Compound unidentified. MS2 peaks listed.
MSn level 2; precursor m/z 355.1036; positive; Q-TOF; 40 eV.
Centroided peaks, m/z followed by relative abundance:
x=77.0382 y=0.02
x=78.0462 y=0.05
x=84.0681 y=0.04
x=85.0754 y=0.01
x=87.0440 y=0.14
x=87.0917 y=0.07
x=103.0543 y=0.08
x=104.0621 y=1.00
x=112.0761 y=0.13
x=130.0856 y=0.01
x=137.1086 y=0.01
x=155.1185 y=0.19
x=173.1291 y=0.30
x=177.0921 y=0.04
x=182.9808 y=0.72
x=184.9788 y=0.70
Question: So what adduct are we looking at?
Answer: [M+H]+
Question: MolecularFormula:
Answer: C16H23BrN2O2
Question: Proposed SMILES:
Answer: C(=O)(O)CCCN1CCN(C(C)c2ccc(Br)cc2)CC1
